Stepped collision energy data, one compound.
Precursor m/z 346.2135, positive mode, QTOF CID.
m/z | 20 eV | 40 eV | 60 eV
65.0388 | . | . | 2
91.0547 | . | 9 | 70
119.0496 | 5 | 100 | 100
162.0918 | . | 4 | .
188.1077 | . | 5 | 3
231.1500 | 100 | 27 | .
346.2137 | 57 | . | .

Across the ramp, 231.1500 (C14H19N2O+) is the base peak at the low end and 119.0496 (C8H7O+) at the high end.
ADDUCT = [M+H]+
FRAGMENTS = 231.1500 C14H19N2O+, 119.0496 C8H7O+, 91.0547 C7H7+
FORMULA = C19H27N3O3
SMILES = O=C(C(C)N1CCN(C(=O)c2ccc(C)cc2)CC1)N1CCOCC1
NAME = 2-[4-(4-methylbenzoyl)piperazin-1-yl]-1-(morpholin-4-yl)propan-1-one
